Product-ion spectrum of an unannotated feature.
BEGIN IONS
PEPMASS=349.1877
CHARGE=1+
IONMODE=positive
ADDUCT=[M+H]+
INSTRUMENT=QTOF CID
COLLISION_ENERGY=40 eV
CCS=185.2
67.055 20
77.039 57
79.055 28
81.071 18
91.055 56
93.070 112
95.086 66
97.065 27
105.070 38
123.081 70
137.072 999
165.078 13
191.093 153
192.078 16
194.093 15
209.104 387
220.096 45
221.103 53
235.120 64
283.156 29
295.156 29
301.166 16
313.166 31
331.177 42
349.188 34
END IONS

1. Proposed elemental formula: C17H24N4O4
2. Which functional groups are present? amide, alcohol, aniline nitrogen, morpholine, pyrimidine
3. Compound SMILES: OC1CC(NC(=O)c2cc(N3CCOCC3)ncn2)C12CCOCC2
